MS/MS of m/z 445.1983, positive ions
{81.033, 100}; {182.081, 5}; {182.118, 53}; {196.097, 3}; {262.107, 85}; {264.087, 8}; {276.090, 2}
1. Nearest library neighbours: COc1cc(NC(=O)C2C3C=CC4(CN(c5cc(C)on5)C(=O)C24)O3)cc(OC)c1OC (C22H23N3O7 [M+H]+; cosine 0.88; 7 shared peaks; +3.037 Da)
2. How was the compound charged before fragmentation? [M+H]+
3. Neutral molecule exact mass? 444.1897
4. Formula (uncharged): C23H28N2O7
5. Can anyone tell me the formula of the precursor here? C23H29N2O7+
6. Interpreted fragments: 264.087 C13H14NO5+; 262.107 C14H16NO4+; 182.118 C10H16NO2+; 182.081 C9H12NO3+; 81.033 C5H5O+
7. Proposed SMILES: COc1cc(NC(=O)C2C3C=CC4(CN(CC5CCCO5)C(=O)C24)O3)cc(OC)c1OC
8. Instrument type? Orbitrap ID-X
9. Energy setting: 20% (normalized)
